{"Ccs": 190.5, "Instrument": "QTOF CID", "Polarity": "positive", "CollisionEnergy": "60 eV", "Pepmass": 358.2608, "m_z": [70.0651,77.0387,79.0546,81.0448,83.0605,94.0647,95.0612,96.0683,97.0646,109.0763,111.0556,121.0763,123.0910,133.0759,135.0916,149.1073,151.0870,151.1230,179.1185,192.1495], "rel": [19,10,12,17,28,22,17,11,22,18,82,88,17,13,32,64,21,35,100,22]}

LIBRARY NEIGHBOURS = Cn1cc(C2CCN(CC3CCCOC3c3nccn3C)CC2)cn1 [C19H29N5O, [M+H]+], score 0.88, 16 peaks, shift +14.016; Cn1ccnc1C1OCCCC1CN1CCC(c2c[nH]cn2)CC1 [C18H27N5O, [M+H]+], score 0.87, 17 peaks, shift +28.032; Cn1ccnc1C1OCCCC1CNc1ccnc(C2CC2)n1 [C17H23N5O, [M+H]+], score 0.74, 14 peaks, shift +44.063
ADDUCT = [M+H]+
CANDIDATE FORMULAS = C20H31N5O (+1.9 ppm), C19H36ClN3O (-3.3 ppm), C17H35N5OS (-7.6 ppm); 12 CHNOPSFCl formulas within 10 ppm
FORMULA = C20H31N5O
SMILES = CCn1nccc1C1CCN(CC2CCCOC2c2nccn2C)CC1
NAME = 4-(1-ethyl-1H-pyrazol-5-yl)-1-{[(2R,3S)-2-(1-methyl-1H-imidazol-2-yl)oxan-3-yl]methyl}piperidine
